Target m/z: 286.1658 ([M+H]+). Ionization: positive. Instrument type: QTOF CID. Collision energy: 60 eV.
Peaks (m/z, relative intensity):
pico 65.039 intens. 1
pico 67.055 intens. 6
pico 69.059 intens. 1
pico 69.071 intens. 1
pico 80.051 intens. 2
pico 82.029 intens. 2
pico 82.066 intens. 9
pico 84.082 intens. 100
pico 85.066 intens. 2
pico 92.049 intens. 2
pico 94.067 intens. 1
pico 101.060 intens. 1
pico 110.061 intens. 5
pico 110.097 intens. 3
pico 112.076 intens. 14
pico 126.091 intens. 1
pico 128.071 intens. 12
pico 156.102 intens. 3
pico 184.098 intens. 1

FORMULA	C14H23NO5
GROUPS	carboxylic acid, amide, piperidine
SMILES	O=C(O)C1CCCN(C(=O)CCOCC2CCCO2)C1
